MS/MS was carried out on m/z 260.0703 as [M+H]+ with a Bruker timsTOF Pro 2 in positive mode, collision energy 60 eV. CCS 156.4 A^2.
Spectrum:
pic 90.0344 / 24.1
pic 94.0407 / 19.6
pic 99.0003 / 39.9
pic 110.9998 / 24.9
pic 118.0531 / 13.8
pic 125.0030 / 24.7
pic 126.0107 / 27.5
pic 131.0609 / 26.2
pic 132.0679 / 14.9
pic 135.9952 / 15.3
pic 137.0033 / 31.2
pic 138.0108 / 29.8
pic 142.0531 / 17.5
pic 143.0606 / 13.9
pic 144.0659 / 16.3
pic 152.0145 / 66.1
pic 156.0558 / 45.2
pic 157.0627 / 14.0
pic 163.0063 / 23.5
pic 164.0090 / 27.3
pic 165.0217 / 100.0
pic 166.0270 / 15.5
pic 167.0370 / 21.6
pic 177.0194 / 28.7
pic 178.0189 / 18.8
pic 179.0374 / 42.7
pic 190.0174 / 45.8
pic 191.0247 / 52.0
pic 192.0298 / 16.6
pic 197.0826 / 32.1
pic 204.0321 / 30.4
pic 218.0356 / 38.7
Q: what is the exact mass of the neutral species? 259.0625. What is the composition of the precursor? C12H11ClN5+. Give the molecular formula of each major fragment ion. 165.0217 C8H6ClN2+; 152.0145 C7H5ClN2+; 131.0609 C8H7N2+. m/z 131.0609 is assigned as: C8H7N2+. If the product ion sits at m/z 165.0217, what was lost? C4H5N3. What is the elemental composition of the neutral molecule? C12H10ClN5. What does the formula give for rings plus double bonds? 10. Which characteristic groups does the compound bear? aniline nitrogen; benzene ring; imidazole; aryl chloride. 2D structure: c1c(Cl)ccc2c1nc(-c1nccnc1N)n2C.
